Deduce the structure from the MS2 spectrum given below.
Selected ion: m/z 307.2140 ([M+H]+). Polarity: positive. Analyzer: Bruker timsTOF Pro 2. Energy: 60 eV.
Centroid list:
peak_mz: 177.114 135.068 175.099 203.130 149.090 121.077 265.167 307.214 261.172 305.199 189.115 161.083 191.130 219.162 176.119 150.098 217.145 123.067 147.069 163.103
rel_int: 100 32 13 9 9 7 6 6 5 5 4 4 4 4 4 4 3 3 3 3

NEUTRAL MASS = 306.2056
PRECURSOR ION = C16H27N4O2+
FRAGMENTS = 265.167 C13H21N4O2+; 261.172 C14H21N4O+; 203.130 C11H15N4+; 189.115 C10H13N4+; 177.114 C9H13N4+; 175.099 C9H11N4+; 161.083 C8H9N4+; 135.068 C6H7N4+
FORMULA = C16H26N4O2
RDBE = 6
GROUPS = methoxy; aniline nitrogen; morpholine; pyrrolidine; pyrimidine
SMILES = COCC1CN(c2cc(N3CCCC3)ncn2)CC(C)(C)O1
